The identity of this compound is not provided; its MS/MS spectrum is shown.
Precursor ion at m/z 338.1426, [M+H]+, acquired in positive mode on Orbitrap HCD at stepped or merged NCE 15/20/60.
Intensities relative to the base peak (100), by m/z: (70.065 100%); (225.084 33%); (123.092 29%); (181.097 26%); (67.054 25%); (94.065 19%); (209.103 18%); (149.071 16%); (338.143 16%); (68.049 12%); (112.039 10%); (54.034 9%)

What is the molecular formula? C15H17F2N5O2
Compound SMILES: COCc1cn(C2CCN(C(=O)Nc3c(F)cccc3F)C2)nn1
